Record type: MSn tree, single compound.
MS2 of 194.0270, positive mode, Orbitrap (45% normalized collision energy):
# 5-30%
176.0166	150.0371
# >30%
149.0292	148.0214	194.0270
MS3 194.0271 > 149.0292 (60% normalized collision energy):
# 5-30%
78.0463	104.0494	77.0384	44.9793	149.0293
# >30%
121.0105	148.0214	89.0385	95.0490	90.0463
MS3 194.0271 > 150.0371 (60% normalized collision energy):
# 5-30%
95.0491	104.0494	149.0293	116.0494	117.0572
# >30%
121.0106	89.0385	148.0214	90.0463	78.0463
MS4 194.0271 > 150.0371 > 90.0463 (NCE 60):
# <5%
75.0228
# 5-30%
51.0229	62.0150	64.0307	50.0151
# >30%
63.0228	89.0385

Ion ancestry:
C9H8NO2S+ -(CHO2)-> C8H7NS+
C9H8NO2S+ -(CO2)-> C8H8NS+
Q: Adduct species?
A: [M+H]+
Q: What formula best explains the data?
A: C9H7NO2S
Q: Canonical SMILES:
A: O=C(O)Cc1ccc2ncsc2c1
